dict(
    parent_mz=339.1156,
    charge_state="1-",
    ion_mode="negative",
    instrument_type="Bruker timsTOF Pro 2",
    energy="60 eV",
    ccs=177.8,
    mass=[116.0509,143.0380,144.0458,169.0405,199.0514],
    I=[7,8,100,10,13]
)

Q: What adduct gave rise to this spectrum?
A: [M-H]-
Q: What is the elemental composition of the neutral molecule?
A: C19H17FN2O3
Q: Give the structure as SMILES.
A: COc1cc(CCNC(=O)c2c[nH]c(=O)c3ccccc23)ccc1F
